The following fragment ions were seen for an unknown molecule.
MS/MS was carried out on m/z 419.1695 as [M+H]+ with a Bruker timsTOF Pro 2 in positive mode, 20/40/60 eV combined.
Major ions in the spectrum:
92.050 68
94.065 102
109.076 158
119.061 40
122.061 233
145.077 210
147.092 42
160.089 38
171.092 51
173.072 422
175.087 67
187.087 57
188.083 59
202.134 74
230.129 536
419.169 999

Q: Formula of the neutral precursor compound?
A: C21H21F3N4O2
Q: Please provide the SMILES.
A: CCN(CC(=O)Nc1ccccc1C(F)(F)F)Cc1cc(=O)n2cc(C)ccc2n1
Q: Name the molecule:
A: 2-[ethyl({7-methyl-4-oxo-4H-pyrido[1,2-a]pyrimidin-2-yl}methyl)amino]-N-[2-(trifluoromethyl)phenyl]acetamide
